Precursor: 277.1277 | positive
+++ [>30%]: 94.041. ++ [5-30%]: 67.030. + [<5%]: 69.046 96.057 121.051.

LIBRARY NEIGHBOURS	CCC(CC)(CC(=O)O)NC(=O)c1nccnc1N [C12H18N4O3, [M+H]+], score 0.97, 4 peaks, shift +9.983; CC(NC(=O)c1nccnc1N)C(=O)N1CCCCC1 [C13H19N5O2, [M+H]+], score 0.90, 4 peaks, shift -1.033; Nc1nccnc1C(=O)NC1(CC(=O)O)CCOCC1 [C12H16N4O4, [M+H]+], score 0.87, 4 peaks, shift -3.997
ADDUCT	[M+H]+
FORMULA	C11H15F3N4O
PRECURSOR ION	C11H16F3N4O+
SMILES	CC(C)(C)C(NC(=O)c1nccnc1N)C(F)(F)F
INSTRUMENT	Bruker timsTOF Pro 2
COLLISION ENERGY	60 eV
CCS	165.4
